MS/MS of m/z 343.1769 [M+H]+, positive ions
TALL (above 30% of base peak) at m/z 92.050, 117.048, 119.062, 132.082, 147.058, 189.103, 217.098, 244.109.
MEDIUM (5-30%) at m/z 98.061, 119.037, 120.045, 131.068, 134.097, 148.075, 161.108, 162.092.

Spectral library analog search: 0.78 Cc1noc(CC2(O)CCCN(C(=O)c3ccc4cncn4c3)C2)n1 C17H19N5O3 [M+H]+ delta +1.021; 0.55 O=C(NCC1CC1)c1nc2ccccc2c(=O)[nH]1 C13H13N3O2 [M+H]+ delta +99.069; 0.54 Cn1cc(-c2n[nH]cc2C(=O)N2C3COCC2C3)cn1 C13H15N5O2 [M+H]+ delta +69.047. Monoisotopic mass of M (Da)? 342.1692. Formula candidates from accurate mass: C10H24ClFN8O2 (+0.4 ppm), C18H22N4O3 (+1.3 ppm), C13H22F4N4O2 (+5.1 ppm), C18H27FO3S (+9.1 ppm), C13H20F2N8O (-9.3 ppm); 49 CHNOPSFCl formulas within 10 ppm. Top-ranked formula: C18H22N4O3. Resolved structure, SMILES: O=C(c1ccc2cncn2c1)N1CCCC(O)(C(=O)N2CCCC2)C1. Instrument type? Bruker timsTOF Pro 2. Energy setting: 60 eV. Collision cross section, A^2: 186.2.
